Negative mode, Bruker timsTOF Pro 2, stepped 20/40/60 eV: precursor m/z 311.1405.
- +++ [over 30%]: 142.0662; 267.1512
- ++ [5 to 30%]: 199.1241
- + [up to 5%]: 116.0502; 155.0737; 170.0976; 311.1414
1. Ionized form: [M-H]-
2. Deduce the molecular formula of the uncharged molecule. C18H20N2O3
3. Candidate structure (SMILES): O=C(O)C1(C(=O)N2CCC(c3c[nH]c4ccccc34)CC2)CC1
